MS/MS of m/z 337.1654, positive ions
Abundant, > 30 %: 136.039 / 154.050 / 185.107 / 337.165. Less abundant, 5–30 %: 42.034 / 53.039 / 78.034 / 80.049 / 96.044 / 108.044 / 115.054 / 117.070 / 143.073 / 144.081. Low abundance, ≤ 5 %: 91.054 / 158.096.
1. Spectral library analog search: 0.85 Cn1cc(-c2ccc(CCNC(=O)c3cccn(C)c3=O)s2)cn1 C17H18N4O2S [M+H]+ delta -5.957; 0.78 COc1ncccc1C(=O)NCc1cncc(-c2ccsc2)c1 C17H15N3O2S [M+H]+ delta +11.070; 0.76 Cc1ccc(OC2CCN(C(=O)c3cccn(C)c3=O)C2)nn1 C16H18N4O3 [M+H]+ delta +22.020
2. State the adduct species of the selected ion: [M+H]+
3. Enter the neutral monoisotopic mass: 336.1586
4. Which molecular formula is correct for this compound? C19H20N4O2
5. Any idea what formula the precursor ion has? C19H21N4O2+
6. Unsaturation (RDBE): 12
7. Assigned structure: Cn1cc(-c2ccc(CCNC(=O)c3cccn(C)c3=O)cc2)cn1
8. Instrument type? Orbitrap ID-X, MSn scans merged into one pseudo-MS2
9. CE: NCE 20/30/40/60 merged
